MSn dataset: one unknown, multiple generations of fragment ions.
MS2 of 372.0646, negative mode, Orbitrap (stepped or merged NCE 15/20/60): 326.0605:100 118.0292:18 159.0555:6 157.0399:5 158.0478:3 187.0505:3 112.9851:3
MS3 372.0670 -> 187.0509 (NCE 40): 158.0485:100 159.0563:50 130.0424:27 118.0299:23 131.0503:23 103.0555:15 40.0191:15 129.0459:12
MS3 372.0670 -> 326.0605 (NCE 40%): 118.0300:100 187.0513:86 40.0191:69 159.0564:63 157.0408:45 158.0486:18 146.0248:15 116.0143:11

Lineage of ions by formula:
C17H14N3O5S- -(C7H7NO3S)-> C10H7N2O2-
C17H14N3O5S- -(CH2O2)-> C16H12N3O3S-
adduct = [M+HCOO]-
formula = C16H13N3O3S
smiles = O=C(NCc1ccsc1)c1cc(-c2ccc3c(c2)OCO3)n[nH]1
